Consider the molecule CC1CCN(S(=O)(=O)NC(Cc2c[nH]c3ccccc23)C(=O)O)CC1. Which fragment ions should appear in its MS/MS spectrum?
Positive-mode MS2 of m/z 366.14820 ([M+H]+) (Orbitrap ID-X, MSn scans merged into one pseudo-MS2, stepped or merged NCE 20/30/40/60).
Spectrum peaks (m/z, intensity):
strong (>30%): 91.05416 117.05721 118.06500 130.06502 132.08068 146.05992 157.07591 159.09157 188.07060
medium (5-30%): 87.09149 98.09633 100.11192 115.05413 143.07282 320.14250
